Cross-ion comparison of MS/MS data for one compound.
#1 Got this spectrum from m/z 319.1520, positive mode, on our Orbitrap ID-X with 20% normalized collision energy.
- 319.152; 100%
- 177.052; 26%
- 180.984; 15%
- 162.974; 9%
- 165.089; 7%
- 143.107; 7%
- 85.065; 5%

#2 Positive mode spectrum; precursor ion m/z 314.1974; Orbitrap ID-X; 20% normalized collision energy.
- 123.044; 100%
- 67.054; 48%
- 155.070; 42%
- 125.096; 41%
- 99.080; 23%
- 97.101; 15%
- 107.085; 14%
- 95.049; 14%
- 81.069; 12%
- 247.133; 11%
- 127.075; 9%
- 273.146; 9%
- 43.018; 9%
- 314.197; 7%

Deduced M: 296.1628 from 319.1520 as [M+Na]+; 296.1636 from 314.1974 as [M+NH4]+.
What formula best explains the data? C16H24O5
Fragment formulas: from the [M+Na]+ precursor, 177.052 C8H10NaO3+, 165.089 C8H14NaO2+, 143.107 C8H15O2+, 85.065 C5H9O+
Likely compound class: Organic oxygen compounds > Organooxygen compounds > Alcohols and polyols
Natural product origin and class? Terpenoids / Meroterpenoids / Miscellaneous meroterpenoids
Proposed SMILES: COC1C(=O)CCC2(CO2)C1(O)C1(C)OC1CC=C(C)C
Record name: Ovalicin
Taxa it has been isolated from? Pseudallescheria boydii
